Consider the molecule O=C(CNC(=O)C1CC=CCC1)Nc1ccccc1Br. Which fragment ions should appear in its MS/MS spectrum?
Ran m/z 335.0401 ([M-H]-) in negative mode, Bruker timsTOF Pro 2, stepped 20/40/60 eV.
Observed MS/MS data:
HIGH (over 30%):
78.9195 / 164.0716 / 169.9608 / 335.0411
MID (5 to 30%):
226.9816
LOW (up to 5%):
90.0355 / 110.0228
CCS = 170.8
